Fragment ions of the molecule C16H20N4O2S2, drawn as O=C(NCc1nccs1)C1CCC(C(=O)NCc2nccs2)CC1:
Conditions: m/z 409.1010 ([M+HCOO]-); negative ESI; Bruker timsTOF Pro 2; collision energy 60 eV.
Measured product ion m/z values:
over 30%: m/z 83.992 [C3H2NS-]
5 to 30%: m/z 163.050 134.051
Ion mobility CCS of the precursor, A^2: 199.5
